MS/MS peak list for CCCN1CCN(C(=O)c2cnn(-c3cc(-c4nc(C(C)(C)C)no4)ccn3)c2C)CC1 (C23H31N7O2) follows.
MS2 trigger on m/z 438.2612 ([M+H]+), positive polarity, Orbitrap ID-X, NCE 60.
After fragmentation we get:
254.067/100 (C12H8N5O2+); 184.050/10 (C10H6N3O+); 164.045/6; 122.023/5; 156.055/5 (C9H6N3+); 212.045/5; 310.130/4 (C16H16N5O2+); 213.041/4; 254.036/3
